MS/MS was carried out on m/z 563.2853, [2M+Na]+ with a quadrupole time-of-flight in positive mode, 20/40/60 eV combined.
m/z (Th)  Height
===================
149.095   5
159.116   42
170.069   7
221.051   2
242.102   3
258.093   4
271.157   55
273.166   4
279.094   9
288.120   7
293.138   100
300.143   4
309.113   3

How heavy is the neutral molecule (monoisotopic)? 270.1481
Which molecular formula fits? C15H18N4O
How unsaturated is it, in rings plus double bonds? 9
SMILES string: CC1(C)CCC(NC(=O)c2c[nH]nn2)c2ccccc21
Structure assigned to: N-(4,4-dimethyl-1,2,3,4-tetrahydronaphthalen-1-yl)-1H-1,2,3-triazole-4-carboxamide
